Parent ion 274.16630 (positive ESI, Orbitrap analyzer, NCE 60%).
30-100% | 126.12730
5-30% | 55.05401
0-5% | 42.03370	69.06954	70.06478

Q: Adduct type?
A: [M+H]+
Q: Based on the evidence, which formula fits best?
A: C14H19N5O
Q: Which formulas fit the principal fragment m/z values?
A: 126.12730 C8H16N+, 70.06478 C4H8N+, 55.05401 C4H7+
Q: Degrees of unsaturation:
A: 8
Q: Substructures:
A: tertiary amine, piperidine, pyrimidine
Q: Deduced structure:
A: CC1(C)CCN(Cc2nc(-c3ccncn3)no2)CC1
